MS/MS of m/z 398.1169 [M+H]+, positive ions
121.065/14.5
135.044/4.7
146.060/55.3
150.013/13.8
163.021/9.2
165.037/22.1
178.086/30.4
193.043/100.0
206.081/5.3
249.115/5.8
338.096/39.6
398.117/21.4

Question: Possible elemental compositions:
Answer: C20H19N3O4S (0.0 ppm), C11H18F3N9S2 (+4.4 ppm), C19H22F2NO2PS (+4.9 ppm); 84 CHNOPSFCl formulas within 5 ppm
Question: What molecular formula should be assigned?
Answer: C20H19N3O4S
Question: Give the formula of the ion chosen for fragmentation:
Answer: C20H20N3O4S+
Question: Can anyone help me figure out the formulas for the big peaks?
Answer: 338.096 C18H16N3O2S+, 193.043 C9H9N2OS+, 146.060 C9H8NO+
Question: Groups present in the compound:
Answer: ester, amide, methoxy, benzene ring
Question: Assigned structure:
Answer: COC(=O)C(Cc1ccccc1)NC(=O)c1snnc1-c1ccc(OC)cc1
Question: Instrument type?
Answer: Orbitrap ID-X
Question: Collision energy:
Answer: 30% (normalized)
